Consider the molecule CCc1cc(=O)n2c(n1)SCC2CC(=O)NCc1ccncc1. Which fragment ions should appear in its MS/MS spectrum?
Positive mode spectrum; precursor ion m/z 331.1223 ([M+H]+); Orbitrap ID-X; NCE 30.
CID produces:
{"mz": [331.1223, 272.0309, 223.0536, 195.0586, 175.0866, 92.0495],
 "intensity": [36, 33, 999, 187, 676, 86],
 "ann": ["C16H19N4O2S+", "", "C10H11N2O2S+", "C9H11N2OS+", "C10H11N2O+", "C6H6N+"]}
